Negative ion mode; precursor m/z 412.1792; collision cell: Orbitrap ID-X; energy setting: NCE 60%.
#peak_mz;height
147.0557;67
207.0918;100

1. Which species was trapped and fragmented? [M+Cl]-
2. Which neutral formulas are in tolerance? C15H31N5O4S (+0.3 ppm), C13H25F2N9O2 (-0.3 ppm), C23H27N3O2 (-1.4 ppm), C16H27N9S (-3.2 ppm); 22 CHNOPSFCl formulas within 5 ppm
3. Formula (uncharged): C23H27N3O2
4. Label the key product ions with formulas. 207.0918 C14H11N2-
5. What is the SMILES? O=C(NC1CCCCCC1CO)C(c1ccccc1)n1cnc2ccccc21
